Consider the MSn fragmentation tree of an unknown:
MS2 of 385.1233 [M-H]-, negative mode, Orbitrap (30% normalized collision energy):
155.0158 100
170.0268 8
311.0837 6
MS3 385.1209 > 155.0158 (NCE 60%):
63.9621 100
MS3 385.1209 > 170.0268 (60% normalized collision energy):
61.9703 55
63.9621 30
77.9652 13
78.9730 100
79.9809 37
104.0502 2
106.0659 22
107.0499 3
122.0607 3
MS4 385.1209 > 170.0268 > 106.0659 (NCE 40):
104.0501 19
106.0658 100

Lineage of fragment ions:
C20H21N2O4S- -(C13H13NO2)-> C7H8NO2S-
FORMULA	C20H22N2O4S
CLASS	Carboxylic acids and derivatives / Amino acids, peptides, and analogues
SMILES	CCOC(=O)C(Cc1c[nH]c2ccccc12)NS(=O)(=O)c1ccc(C)cc1
